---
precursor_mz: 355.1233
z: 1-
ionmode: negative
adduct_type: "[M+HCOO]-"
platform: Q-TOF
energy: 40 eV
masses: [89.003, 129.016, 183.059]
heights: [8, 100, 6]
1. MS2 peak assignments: 129.016 C6H3F2O-; 89.003 C6HO-
2. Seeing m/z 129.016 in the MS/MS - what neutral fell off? C9H14N4O3
3. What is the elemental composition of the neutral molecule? C14H16F2N4O2
4. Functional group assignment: urea; benzene ring; pyrazole; aryl fluoride
5. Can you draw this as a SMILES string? Cn1cc(CNC(=O)NCCOc2ccc(F)c(F)c2)cn1
